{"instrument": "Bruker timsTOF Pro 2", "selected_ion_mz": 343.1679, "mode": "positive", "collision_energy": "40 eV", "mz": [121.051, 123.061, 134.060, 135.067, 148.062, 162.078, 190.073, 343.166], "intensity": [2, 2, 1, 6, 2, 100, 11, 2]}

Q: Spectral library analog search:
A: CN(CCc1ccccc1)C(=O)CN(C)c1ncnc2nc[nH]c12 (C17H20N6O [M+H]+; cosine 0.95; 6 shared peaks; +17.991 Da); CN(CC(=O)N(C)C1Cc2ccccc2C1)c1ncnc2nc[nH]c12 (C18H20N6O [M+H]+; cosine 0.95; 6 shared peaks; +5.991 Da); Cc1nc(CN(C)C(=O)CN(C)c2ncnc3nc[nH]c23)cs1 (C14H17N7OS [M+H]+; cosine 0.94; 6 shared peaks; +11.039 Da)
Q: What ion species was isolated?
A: [M+H]+
Q: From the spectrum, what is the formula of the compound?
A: C17H19FN6O
Q: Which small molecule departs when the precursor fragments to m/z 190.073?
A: C9H12FN
Q: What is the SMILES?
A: CN(CCc1ccc(F)cc1)C(=O)CN(C)c1ncnc2nc[nH]c12
